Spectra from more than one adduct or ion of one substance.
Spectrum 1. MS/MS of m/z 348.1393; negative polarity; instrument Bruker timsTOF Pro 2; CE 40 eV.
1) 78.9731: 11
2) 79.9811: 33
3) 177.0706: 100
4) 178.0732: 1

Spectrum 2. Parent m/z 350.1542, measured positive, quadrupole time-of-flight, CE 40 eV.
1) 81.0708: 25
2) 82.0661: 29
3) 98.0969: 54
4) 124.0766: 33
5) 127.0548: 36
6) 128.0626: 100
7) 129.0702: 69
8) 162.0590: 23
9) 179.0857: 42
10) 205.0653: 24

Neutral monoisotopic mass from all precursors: 349.1466 from 348.1393 as [M-H]-; 349.1469 from 350.1542 as [M+H]+.
FORMULA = C17H23N3O3S
FRAGMENTS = from the [M+H]+ precursor, 129.0702 C10H9+; 128.0626 C10H8+; 127.0548 C10H7+; 124.0766 C7H10NO+; 98.0969 C6H12N+
SMILES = C#CCC(NC(=O)N1CCC(CS(N)(=O)=O)CC1)c1ccccc1
